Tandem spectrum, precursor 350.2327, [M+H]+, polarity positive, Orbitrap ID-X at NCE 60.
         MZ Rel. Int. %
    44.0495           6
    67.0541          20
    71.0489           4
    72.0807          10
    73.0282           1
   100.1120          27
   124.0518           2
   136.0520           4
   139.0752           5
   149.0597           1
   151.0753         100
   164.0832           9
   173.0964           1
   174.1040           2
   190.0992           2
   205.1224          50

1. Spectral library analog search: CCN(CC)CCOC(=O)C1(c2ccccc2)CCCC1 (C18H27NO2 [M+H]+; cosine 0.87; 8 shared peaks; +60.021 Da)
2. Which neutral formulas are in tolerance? C20H31NO4 (+0.3 ppm), C18H33F2NOS (+0.9 ppm), C15H32ClN5O2 (+2.8 ppm), C14H32N5O3P (+3.3 ppm); 10 CHNOPSFCl formulas within 5 ppm
3. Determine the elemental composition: C20H31NO4
4. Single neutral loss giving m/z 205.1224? C7H15NO2
5. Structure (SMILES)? c1(OC)cc(C2(C(=O)OCCN(CC)CC)CCCC2)ccc1OC
